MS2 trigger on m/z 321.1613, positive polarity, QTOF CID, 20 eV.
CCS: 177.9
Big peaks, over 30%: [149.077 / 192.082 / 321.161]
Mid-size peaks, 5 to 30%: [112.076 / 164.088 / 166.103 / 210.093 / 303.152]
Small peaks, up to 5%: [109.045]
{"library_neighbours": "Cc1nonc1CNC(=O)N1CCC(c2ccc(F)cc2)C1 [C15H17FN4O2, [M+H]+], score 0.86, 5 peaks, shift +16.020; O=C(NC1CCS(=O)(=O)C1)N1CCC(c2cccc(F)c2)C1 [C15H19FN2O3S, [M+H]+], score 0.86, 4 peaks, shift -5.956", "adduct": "[M+H]+", "formula": "C17H21FN2O3", "smiles": "O=C(O)C1CCC(NC(=O)N2CCC(c3ccccc3F)C2)C1"}
